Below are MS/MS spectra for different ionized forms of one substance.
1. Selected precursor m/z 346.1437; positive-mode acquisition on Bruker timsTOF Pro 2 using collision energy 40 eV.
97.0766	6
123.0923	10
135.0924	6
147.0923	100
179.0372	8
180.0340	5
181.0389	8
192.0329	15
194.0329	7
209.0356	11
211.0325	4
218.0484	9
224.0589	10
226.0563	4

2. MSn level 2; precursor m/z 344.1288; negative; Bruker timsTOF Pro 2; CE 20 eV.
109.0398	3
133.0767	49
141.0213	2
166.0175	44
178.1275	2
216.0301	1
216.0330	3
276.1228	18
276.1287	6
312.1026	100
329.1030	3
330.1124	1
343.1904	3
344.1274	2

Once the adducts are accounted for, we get 345.1364 from 346.1437 as [M+H]+, 345.1361 from 344.1288 as [M-H]-.
Formula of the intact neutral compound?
C17H20ClN5O
Annotate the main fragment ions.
from the [M+H]+ precursor, 224.0589 C10H11ClN3O+; 218.0484 C11H9ClN3+; 192.0329 C9H7ClN3+; 147.0923 C9H11N2+; 123.0923 C7H11N2+
Output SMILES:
c1(C#N)c(N2CC(OC)CC2c2nc(C)c(C)[nH]2)ncc(Cl)c1C
